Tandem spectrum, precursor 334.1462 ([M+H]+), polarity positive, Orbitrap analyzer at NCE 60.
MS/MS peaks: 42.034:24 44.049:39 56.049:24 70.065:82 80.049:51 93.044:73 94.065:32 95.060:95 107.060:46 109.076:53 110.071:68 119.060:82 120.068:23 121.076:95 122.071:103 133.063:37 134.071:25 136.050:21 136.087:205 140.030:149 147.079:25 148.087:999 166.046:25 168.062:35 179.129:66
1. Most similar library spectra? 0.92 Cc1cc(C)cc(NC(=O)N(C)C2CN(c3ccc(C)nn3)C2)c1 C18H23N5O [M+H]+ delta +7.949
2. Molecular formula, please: C16H17F2N5O
3. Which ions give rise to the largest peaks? 148.087 C8H10N3+; 140.030 C7H4F2N+; 136.087 C7H10N3+; 122.071 C6H8N3+; 121.076 C7H9N2+; 119.060 C7H7N2+; 95.060 C5H7N2+; 70.065 C4H8N+
4. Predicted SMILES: c1(F)cccc(F)c1NC(=O)N(C)C1CN(c2ccc(C)nn2)C1
